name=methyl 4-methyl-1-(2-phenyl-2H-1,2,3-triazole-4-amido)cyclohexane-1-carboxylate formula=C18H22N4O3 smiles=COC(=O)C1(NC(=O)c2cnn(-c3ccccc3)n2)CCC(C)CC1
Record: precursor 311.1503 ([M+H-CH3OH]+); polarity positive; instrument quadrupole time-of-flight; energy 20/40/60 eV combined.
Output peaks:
moz <- c(77.0389, 78.0422, 89.0367, 90.0342, 95.0865, 116.0507, 117.0451, 145.0410, 172.0514, 173.0491, 189.0795, 283.1488, 283.1586)
i <- c(3.6, 2.3, 7.5, 3.6, 4.2, 13.9, 22.1, 2.7, 100.0, 3.7, 3.4, 10.4, 30.4)
